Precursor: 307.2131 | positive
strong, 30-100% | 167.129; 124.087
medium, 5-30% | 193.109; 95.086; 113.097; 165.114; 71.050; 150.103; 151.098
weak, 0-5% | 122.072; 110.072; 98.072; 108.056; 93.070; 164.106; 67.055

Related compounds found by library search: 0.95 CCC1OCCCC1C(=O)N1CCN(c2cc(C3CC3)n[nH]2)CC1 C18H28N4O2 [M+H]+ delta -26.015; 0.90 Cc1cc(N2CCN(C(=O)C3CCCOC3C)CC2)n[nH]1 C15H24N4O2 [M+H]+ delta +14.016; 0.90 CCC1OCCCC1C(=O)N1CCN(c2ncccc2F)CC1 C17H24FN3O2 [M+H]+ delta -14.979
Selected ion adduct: [M+H]+
Identify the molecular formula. C16H26N4O2
Precursor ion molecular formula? C16H27N4O2+
Which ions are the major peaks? 193.109 C9H13N4O+, 167.129 C8H15N4+, 124.087 C6H10N3+, 113.097 C7H13O+, 95.086 C7H11+
SMILES: c1(C)cc(N2CCN(C(=O)C3CCCOC3CC)CC2)n[nH]1
Instrument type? Bruker timsTOF Pro 2
Collision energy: 40 eV
Collision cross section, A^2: 174.8
